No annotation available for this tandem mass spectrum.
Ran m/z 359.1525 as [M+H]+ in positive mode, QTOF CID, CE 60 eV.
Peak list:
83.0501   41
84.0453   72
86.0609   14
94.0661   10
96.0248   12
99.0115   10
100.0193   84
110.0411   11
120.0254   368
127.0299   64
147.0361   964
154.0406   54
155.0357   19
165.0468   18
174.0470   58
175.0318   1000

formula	C18H19FN4O3
smiles	O=C(NC1CCN(C2CCOCC2)C1=O)c1cc2nccnc2cc1F
